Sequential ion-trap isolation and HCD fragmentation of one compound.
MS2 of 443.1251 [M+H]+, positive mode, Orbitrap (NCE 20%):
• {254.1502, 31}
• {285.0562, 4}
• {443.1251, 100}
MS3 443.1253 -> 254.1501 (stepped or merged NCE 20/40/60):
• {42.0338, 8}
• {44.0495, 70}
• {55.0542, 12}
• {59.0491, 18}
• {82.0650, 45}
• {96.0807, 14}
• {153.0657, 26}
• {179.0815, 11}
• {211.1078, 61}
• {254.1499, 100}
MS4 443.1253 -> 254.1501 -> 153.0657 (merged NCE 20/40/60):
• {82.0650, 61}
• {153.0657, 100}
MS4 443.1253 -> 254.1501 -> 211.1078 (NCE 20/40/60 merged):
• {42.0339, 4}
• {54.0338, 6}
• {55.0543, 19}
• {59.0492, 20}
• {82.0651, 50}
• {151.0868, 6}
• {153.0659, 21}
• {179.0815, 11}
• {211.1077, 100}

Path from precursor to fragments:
C19H25Cl2N4O4+ -(C7H5Cl2NO)-> C12H20N3O3+ -(C5H11NO)-> C7H9N2O2+
C19H25Cl2N4O4+ -(C7H5Cl2NO)-> C12H20N3O3+ -(C2H5N)-> C10H15N2O3+
formula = C19H24Cl2N4O4
smiles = C1(=O)CN(C2CCN(CC(=O)Nc3ccc(Cl)c(Cl)c3)CC2)C(=O)N1CCOC
